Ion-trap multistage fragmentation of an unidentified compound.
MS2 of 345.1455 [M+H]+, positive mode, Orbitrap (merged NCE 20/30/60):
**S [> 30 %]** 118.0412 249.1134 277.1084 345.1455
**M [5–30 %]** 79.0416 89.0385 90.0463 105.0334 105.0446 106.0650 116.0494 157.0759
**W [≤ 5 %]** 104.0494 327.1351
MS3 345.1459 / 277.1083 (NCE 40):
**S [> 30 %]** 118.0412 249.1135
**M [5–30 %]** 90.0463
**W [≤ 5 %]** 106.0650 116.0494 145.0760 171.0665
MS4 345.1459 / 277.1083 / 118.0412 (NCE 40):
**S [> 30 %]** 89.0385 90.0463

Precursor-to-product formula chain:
C19H17N6O+, minus C3H4N2 gives C16H13N4O+, minus C8H7N4 gives C8H6O+
So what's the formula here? C19H16N6O
Predicted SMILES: O=C(Nc1cc(-c2ccncc2)[nH]n1)c1ccc(Cn2cccn2)cc1
